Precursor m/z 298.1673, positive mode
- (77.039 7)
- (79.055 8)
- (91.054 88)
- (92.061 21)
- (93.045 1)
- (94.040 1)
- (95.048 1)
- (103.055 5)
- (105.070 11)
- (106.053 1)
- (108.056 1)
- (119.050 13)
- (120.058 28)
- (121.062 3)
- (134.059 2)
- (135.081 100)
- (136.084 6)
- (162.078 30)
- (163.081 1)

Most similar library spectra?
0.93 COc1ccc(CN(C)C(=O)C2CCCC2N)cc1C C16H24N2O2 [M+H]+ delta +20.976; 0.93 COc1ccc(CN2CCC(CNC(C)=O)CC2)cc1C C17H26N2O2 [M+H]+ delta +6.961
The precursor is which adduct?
[M+H]+
Possible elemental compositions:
C13H28FNOS2 (+1.3 ppm), C15H24ClN3O (-2.6 ppm), C16H19N5O (+3.6 ppm), C8H23N7O3S (+5.8 ppm), C13H29ClNO2P (-8.1 ppm); 19 CHNOPSFCl formulas within 10 ppm
State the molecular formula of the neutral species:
C16H19N5O
Key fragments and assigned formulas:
162.078 C7H8N5+, 135.081 C9H11O+, 91.054 C7H7+
DBE:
10
Structure, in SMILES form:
COc1ccc(CN(C)c2ccc3nc(C)nn3n2)cc1C
Which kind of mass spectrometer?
Bruker timsTOF Pro 2
Collision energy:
60 eV
CCS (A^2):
177.0
